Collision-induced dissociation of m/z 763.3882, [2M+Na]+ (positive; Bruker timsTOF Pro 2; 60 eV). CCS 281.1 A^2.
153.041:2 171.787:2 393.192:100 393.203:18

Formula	C20H26N4O3
Precursor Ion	C40H52N8NaO6+
Smiles	COc1ccc(C2CCN(C(=O)c3n[nH]c4c3CC(C)OC4C)CC2)nc1
